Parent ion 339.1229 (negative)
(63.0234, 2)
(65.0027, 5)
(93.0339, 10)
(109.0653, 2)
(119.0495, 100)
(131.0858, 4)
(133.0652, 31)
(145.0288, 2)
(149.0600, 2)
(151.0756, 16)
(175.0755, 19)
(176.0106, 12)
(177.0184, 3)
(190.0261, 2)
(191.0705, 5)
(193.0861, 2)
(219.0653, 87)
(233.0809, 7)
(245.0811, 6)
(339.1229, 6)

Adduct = [M-H]-
Formula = C20H20O5
Precursor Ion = C20H19O5-
Class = Phenylpropanoids and polyketides / Flavonoids
Smiles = CC(C)=CCc1c(O)cc(O)c2c1OC(c1ccc(O)cc1)CC2=O
Name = 8-Prenylnaringenin
Reported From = Humulus lupulus, Sophora tomentosa, Sophora flavescens, among others
Instrument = Orbitrap ID-X
Collision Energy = NCE 45%
